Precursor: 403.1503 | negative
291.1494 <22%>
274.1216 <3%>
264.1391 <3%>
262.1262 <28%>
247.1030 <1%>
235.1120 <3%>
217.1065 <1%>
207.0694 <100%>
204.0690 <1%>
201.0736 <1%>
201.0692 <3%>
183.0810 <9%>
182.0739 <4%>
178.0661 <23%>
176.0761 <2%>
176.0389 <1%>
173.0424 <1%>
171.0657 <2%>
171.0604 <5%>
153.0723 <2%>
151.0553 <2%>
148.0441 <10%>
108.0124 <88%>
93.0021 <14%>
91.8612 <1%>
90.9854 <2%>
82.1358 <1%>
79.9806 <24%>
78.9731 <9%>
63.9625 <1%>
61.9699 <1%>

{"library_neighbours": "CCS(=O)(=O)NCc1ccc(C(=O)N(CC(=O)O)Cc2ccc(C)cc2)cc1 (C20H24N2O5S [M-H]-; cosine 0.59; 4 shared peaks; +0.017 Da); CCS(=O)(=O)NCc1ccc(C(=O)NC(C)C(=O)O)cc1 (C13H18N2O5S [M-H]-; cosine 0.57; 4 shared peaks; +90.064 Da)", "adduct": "[M-H]-", "formula": "C21H25FN2O3S", "smiles": "c1ccccc1-c1ccc(CNC(=O)C2CCN(S(=O)(=O)CC)CC2)c(F)c1", "instrument": "Bruker timsTOF Pro 2", "collision_energy": "40 eV", "ccs": "200.5"}
